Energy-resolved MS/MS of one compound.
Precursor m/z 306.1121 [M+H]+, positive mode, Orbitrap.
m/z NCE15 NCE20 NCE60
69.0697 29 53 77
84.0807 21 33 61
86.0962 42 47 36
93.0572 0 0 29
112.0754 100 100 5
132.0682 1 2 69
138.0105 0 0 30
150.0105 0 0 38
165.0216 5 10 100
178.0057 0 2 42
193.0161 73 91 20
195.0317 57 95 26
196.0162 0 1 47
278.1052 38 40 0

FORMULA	C14H16ClN5O
SMILES	Nc1c(C(=O)N2CCCCC2)nnn1-c1cccc(Cl)c1
NAME	1-(3-chlorophenyl)-4-(1-piperidinylcarbonyl)-1H-1,2,3-triazol-5-ylamine
